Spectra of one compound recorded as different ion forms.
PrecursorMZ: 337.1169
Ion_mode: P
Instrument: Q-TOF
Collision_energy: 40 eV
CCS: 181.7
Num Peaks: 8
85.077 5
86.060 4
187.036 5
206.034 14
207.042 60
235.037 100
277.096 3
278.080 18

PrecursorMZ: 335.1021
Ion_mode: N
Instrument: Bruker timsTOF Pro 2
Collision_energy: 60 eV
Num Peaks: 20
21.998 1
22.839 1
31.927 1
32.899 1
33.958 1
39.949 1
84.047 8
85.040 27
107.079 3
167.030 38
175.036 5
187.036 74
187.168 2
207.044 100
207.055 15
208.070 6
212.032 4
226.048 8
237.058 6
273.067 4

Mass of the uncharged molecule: 336.1096 from 337.1169 as [M+H]+, 336.1094 from 335.1021 as [M-H]-.
Neutral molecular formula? C17H15F3N2O2. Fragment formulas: from the [M-H]- precursor, 226.048 C14H6F2N-, 207.044 C12H6F3-, 187.036 C12H5F2-, 167.030 C12H4F-, 85.040 C3H5N2O-. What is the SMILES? CC(=O)NCCNC(=O)c1ccc(-c2cc(F)c(F)c(F)c2)cc1.
